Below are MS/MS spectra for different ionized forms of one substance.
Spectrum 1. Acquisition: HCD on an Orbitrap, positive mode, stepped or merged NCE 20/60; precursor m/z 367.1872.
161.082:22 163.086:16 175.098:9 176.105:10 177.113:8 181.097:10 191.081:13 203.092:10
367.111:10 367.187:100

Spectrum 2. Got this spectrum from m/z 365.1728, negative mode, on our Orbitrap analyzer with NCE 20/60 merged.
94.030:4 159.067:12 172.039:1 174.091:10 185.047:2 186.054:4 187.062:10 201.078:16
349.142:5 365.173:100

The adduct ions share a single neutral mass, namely 366.1799 from 367.1872 as [M+H]+, 366.1801 from 365.1728 as [M-H]-.
{"formula": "C19H22N6O2", "fragments": "from the [M-H]- precursor, 349.142 C18H17N6O2-; 201.078 C10H9N4O-; 187.062 C9H7N4O-; 174.091 C9H10N4-; 159.067 C8H7N4-", "smiles": "CN(C)c1nc2ccc(NC(=O)c3cncc(N4CCOCC4)c3)cc2[nH]1"}
